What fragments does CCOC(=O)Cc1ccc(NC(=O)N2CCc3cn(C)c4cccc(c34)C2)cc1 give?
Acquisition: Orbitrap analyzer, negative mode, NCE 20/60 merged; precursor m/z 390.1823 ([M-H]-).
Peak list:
41.998	20	CNO-
118.029	11	C7H4NO-
161.035	68	C8H5N2O2-
213.103	4	C13H13N2O-
257.092	13
390.182	100	C23H24N3O3-
